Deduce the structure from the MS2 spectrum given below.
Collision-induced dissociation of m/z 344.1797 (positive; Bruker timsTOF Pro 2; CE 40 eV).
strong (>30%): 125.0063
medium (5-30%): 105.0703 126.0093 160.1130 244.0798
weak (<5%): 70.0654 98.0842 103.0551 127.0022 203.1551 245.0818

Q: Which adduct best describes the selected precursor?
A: [M+H]+
Q: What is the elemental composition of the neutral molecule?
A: C19H25N3OS
Q: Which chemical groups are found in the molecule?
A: amide; tertiary amine; benzene ring; piperazine; thiophene
Q: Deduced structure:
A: Cc1ccc(C(=O)NC(CN2CCN(C)CC2)c2ccccc2)s1
